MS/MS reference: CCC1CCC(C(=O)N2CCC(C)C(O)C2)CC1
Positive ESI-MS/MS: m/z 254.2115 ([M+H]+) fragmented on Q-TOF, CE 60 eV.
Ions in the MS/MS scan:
69.0704 1000 (C5H9+)
98.0969 968 (C6H12N+)
70.0664 131 (C4H8N+)
79.0548 112 (C6H7+)
67.0535 68 (C5H7+)
116.1087 36 (C6H14NO+)
83.0727 35 (C5H9N+)
